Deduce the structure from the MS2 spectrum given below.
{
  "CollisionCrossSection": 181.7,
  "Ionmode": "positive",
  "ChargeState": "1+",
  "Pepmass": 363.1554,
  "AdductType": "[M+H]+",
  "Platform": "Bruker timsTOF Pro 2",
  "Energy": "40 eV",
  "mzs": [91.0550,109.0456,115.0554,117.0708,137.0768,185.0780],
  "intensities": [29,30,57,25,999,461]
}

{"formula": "C16H24F2N2O3S", "smiles": "CCNS(=O)(=O)C1CCN(Cc2cc(C)c(C)cc2OC(F)F)C1"}
